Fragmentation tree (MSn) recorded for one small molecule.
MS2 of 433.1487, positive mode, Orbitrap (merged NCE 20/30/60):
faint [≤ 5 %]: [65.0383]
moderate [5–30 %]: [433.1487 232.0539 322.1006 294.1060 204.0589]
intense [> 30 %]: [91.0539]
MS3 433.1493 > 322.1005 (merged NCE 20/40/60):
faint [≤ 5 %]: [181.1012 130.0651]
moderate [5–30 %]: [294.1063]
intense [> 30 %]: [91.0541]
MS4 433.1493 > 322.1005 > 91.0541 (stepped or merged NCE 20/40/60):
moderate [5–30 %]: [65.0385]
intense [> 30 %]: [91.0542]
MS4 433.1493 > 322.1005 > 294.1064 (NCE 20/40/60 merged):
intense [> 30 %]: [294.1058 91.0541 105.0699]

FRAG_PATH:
C24H22FN4OS+ -(C6H6FN)-> C18H16N3OS+ -(C11H9N3OS)-> C7H7+
C24H22FN4OS+ -(C6H6FN)-> C18H16N3OS+ -(CO)-> C17H16N3S+
Which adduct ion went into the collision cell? [M+H]+. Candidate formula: C24H21FN4OS. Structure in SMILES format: S(CC(=O)Nc1ccc(F)cc1)c1nnc(Cc2ccccc2)n1Cc1ccccc1.
